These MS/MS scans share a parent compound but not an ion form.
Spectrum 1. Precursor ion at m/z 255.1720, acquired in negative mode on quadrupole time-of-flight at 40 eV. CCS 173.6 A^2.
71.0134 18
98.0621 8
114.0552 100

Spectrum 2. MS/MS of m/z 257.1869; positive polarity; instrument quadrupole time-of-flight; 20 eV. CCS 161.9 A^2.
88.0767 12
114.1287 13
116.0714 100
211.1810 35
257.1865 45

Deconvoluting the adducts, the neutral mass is 256.1793 from 255.1720 as [M-H]-, 256.1796 from 257.1869 as [M+H]+.
FORMULA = C13H24N2O3
FRAGMENTS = from the [M+H]+ precursor, 211.1810 C12H23N2O+, 116.0714 C5H10NO2+, 114.1287 C7H16N+, 88.0767 C4H10NO+
SMILES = CCC1CCCCN1C(=O)CN(C)C(C)C(=O)O
